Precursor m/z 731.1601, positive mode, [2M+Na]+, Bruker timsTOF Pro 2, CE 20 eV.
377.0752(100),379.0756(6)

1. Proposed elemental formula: C16H16F2N2O3S
